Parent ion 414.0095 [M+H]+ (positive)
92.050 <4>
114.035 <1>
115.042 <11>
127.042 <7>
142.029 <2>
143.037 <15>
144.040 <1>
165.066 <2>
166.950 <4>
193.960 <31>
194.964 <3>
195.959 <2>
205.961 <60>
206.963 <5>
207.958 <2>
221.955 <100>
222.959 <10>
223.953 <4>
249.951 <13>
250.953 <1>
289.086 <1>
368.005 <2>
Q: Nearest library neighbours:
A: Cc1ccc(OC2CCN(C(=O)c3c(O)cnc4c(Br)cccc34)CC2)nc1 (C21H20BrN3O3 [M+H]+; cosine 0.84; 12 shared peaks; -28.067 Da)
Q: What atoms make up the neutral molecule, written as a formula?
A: C18H12BrN3O4
Q: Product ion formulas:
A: 249.951 C10H5BrNO2+; 221.955 C9H5BrNO+; 205.961 C9H5BrN+; 193.960 C8H5BrN+; 143.037 C9H5NO+
Q: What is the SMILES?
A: Cn1c(=O)oc2cc(NC(=O)c3c(O)cnc4c(Br)cccc34)ccc21
Q: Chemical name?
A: 8-bromo-3-hydroxy-N-(3-methyl-2-oxo-2,3-dihydro-1,3-benzoxazol-6-yl)quinoline-4-carboxamide
Q: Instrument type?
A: Bruker timsTOF Pro 2
Q: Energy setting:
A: 60 eV
Q: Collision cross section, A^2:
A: 190.6
